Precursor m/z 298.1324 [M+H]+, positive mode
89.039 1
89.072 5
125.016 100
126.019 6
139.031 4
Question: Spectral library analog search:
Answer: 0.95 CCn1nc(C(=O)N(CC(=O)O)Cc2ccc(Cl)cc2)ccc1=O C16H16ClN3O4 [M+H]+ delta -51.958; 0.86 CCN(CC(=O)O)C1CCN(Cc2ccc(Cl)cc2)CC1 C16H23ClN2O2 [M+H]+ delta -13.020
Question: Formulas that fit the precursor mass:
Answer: C14H20ClN3O2 (+2.4 ppm), C12H16FN5O3 (+4.7 ppm), C9H20FN5O3S (-6.6 ppm), C11H20FNO7 (+9.2 ppm); 28 CHNOPSFCl formulas within 10 ppm
Question: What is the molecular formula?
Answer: C14H20ClN3O2
Question: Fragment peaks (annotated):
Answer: 139.031 C8H8Cl+, 125.016 C7H6Cl+, 89.072 C3H9N2O+
Question: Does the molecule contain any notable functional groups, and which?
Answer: amide, urea, benzene ring, aryl chloride
Question: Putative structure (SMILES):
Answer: CC(C)C(c1ccccc1Cl)N(C)C(=O)CNC(N)=O
Question: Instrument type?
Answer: Bruker timsTOF Pro 2
Question: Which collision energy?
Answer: 40 eV
Question: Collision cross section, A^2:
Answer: 166.5
